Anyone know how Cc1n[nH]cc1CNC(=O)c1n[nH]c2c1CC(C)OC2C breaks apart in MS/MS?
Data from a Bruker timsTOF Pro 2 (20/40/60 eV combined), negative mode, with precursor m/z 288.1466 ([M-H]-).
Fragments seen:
# Strong
194.0926 [C9H12N3O2-],244.1204 [C12H14N5O-],288.1465 [C14H18N5O2-]
# Medium
107.0619 [C6H7N2-],150.0667 [C7H8N3O-]
# Weak
107.0568,108.0557 [C5H6N3-],151.0864 [C8H11N2O-]
